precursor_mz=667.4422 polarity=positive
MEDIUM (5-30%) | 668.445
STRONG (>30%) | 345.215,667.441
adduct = [2M+Na]+
formula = C18H30N2O3
instrument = Bruker timsTOF Pro 2
collision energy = 20 eV
ccs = 260.0
